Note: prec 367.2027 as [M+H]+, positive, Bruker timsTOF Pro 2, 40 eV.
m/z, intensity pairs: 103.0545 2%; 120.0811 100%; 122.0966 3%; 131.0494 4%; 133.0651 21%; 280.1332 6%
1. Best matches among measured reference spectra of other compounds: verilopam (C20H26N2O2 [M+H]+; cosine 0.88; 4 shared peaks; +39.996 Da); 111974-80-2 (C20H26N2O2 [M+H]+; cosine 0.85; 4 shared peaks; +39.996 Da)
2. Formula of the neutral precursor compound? C22H26N2O3
3. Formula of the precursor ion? C22H27N2O3+
4. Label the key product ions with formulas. 280.1332 C18H18NO2+, 133.0651 C9H9O+, 131.0494 C9H7O+, 122.0966 C8H12N+, 120.0811 C8H10N+
5. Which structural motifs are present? amide, tertiary amine, benzene ring, morpholine
6. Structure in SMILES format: O=C(Cc1ccc2c(c1)CCO2)Nc1ccc(CCN2CCOCC2)cc1
7. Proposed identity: 2-(2,3-dihydro-1-benzofuran-5-yl)-N-{4-[2-(morpholin-4-yl)ethyl]phenyl}acetamide
